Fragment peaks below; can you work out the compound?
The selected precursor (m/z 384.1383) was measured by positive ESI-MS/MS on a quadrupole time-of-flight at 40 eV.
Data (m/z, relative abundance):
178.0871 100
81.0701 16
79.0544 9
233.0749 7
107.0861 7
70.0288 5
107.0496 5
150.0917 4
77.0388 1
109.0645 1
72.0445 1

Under [M+H]+, neutral M equals 384.1383 - 1.0073 = 383.1310 Da.
Mass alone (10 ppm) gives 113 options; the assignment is C20H21N3O3S, error +1.7 ppm, RDBE 12.
Major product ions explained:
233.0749 C12H13N2OS+, loss of C8H9NO2
178.0871 C10H12NO2+, loss of C10H10N2OS
150.0917 C9H12NO+, loss of C11H10N2O2S
107.0496 C7H7O+, loss of C13H15N3O2S
81.0701 C6H9+, loss of C14H13N3O3S
79.0544 C6H7+, loss of C14H15N3O3S
70.0288 C3H4NO+, loss of C17H18N2O2S
Substructures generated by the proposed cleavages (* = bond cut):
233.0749 *C(C)C(=O)Nc1sc2c(c1C#N)CCCC2
178.0871 *C(C)N1C(=O)C2CC=CCC2C1=O
81.0701 *C1CC=CCC1*
79.0544 *C1CC=CCC1*
All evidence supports C20H21N3O3S with the connectivity C1CCCc2sc(NC(=O)C(C)N3C(=O)C4CC=CCC4C3=O)c(C#N)c21.
Without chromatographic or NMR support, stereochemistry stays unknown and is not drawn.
